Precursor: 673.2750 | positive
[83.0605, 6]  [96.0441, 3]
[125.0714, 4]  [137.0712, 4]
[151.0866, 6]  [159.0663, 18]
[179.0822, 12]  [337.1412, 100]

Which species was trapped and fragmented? [2M+H]+
What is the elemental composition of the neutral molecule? C17H16N6O2
Proposed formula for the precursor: C34H33N12O4+
Which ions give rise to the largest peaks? 337.1412 C17H17N6O2+; 159.0663 C8H7N4+; 151.0866 C8H11N2O+; 137.0712 C7H9N2O+; 125.0714 C6H9N2O+; 83.0605 C4H7N2+
What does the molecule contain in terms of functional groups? benzene ring, pyrazole
Elucidated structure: c1ccc2c(-c3noc(CCCc4nc(C5CC5)no4)n3)n[nH]c2c1
MS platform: Bruker timsTOF Pro 2
Collision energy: stepped 20/40/60 eV
Collision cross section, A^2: 245.6
